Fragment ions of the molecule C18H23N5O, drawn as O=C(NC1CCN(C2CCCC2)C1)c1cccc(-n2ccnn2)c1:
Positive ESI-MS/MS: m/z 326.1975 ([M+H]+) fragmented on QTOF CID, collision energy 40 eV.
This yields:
abundant, > 30 %: [144.045 [C9H6NO+] 116.050 [C8H6N+]]
less abundant, 5–30 %: [70.065 [C4H8N+] 230.129]
low abundance, ≤ 5 %: [75.024 [C6H3+] 89.039 [C7H5+] 298.192]
